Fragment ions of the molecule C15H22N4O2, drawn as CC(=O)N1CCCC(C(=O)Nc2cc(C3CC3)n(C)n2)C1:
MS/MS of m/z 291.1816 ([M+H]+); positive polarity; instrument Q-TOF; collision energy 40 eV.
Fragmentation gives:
# Major
84.0817 [C5H10N+], 112.0766 [C6H10NO+], 138.1032 [C7H12N3+]
# Moderate
126.0922 [C7H12NO+], 231.1616 [C13H19N4+]
# Minor
150.1029 [C8H12N3+]
Collision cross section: 170.3
